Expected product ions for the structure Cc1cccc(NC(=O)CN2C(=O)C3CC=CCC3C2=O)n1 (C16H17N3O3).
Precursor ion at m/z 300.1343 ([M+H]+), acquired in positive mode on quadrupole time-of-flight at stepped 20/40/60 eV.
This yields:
[[77.0387, 18]  [79.0543, 61]  [91.0546, 6]  [92.0499, 11]  [93.0698, 4]  [107.0493, 4]  [109.0764, 36]  [121.0766, 4]  [149.0716, 3]  [164.0713, 54]  [192.0664, 5]  [282.1237, 8]  [300.1349, 100]]
CCS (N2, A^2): 168.8
